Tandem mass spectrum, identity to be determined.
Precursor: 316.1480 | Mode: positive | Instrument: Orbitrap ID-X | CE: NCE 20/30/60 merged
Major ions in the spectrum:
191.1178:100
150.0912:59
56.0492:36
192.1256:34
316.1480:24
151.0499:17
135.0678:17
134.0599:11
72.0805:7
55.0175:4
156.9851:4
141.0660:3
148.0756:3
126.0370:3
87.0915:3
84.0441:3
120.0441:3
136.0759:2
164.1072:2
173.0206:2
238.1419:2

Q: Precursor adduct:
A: [M+H]+
Q: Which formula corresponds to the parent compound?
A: C17H21N3OS
Q: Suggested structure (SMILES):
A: COc1ccccc1N1CCN(N=C(C)c2cccs2)CC1
